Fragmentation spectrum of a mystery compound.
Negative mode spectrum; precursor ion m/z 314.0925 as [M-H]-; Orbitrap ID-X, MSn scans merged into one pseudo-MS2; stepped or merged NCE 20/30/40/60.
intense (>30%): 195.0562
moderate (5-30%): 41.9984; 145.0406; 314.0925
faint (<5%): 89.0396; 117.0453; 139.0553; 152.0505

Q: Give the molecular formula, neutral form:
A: C19H13N3O2
Q: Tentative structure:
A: O=C(Nc1nnc(-c2ccccc2)o1)c1ccc2ccccc2c1
